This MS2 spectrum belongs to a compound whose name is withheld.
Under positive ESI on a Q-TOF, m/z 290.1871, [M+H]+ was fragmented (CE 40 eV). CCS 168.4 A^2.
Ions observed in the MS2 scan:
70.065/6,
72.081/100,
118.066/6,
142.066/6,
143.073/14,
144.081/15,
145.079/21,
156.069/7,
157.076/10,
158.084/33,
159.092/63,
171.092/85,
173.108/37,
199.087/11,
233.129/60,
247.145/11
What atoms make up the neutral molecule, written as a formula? C16H23N3O2
Structure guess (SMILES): CCOCC(=O)Nc1ccc2ccn(CCN(C)C)c2c1
What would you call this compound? N-{1-[2-(dimethylamino)ethyl]-1H-indol-6-yl}-2-ethoxyacetamide
